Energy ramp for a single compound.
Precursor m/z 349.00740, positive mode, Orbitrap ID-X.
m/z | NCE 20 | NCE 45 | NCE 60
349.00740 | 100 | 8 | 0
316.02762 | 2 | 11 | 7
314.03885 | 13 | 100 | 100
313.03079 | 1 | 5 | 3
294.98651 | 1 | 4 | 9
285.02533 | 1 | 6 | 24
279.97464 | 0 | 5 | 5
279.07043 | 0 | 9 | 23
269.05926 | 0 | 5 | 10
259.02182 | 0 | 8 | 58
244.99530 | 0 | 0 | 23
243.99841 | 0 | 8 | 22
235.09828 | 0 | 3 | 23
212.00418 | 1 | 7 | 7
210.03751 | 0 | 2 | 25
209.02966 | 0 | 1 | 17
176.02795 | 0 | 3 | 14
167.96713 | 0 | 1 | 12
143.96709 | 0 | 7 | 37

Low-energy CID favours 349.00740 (C15H11Cl2N4S+), whereas high-energy CID favours 314.03885 (C15H11ClN4S+).
Which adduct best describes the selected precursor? [M+H]+
Peak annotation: 314.03885 C15H11ClN4S+; 279.07043 C15H11N4S+; 176.02795 C8H6N3S+; 143.96709 C5H3ClNS+
Elemental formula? C15H10Cl2N4S
SMILES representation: Cc1nnc2n1-c1sc(Cl)cc1C(c1ccccc1Cl)=NC2
